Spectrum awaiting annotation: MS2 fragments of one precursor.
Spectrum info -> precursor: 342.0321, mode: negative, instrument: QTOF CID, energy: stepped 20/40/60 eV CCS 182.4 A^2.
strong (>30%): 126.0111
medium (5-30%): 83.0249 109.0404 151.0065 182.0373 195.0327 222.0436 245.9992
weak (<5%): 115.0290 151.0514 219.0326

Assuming [M-H]-, subtracting the adduct gives 342.0321 + 1.0073 = 343.0394 Da for the neutral.
Taking C13H14ClN3O4S from the 113 candidates at 10 ppm (+0.1 ppm error, RDBE 8).
Assign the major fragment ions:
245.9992 C9H9ClNO3S-, loss of C4H4N2O
182.0373 C9H9ClNO-, loss of C4H4N2O3S
126.0111 C6H5ClN-, loss of C7H8N2O4S
83.0249 C3H3N2O-, loss of C10H10ClNO3S
Here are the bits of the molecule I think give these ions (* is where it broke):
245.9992 *S(=O)(=O)C(C)C(=O)Nc1ccc(Cl)cc1
182.0373 *C(C)C(=O)Nc1ccc(Cl)cc1
126.0111 *Nc1ccc(Cl)cc1
83.0249 *c1noc(C)n1
Assigned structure c1(Cl)ccc(NC(=O)C(C)S(=O)(=O)Cc2noc(C)n2)cc1; molecular formula C13H14ClN3O4S.
